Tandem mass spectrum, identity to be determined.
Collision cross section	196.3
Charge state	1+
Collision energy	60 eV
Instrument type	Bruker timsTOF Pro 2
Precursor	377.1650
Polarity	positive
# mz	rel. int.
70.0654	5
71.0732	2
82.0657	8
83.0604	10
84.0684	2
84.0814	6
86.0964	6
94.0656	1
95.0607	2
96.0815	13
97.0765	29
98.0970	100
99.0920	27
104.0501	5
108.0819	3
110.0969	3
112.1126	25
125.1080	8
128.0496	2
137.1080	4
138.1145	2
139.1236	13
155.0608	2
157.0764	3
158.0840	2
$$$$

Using [M+H]+, the arithmetic 377.1650 - 1.0073 gives 376.1577 Da for M.
Of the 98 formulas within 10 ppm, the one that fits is C18H24N4O3S (+2.2 ppm, RDBE 9).
Subformula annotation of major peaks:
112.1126 C7H14N+, loss of C11H11N3O3S
99.0920 C5H11N2+, loss of C13H14N2O3S
98.0970 C6H12N+, loss of C12H13N3O3S
97.0765 C5H9N2+, loss of C13H16N2O3S
96.0815 C6H10N+, loss of C12H15N3O3S
Cleavage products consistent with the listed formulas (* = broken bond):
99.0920 *CN1CCN(*)CC1
97.0765 *CN1CCN(*)CC1
ID: CC(C)(O)CN1CCN(S(=O)(=O)c2cnc(-c3ccccc3)nc2)CC1  FORMULA: C18H24N4O3S
